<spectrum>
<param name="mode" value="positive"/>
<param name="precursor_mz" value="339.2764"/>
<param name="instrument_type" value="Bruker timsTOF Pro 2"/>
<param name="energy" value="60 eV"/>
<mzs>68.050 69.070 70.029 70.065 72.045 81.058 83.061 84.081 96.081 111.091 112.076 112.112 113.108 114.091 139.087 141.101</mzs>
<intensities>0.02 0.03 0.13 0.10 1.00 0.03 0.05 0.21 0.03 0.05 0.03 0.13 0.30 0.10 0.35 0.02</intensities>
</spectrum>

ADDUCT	[M+H]+
NEUTRAL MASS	338.2682
CANDIDATE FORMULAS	C15H35FN4O3 (-0.6 ppm), C11H34N10S (+0.8 ppm), C18H34N4O2 (+2.8 ppm), C13H35ClN8 (+5.3 ppm); 7 CHNOPSFCl formulas within 10 ppm
FORMULA	C18H34N4O2
FRAGMENTS	139.087 C7H11N2O+; 113.108 C6H13N2+; 84.081 C5H10N+; 72.045 C3H6NO+; 70.029 C3H4NO+
SMILES	C(C)N(C(=O)N1CCN(C(C)C(=O)N2CCCCC2)CC1)C(C)C
